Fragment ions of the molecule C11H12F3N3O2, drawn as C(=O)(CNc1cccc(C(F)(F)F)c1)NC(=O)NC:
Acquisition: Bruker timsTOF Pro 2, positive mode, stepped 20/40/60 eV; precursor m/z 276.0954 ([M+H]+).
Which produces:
# TALL (above 30% of base peak)
174.054 [C8H7F3N+]
# MEDIUM (5-30%)
115.051 [C4H7N2O2+],127.036,145.027 [C7H4F3+]
# SHORT (below 5%)
104.050,154.047 [C8H6F2N+],245.054 [C10H8F3N2O2+]
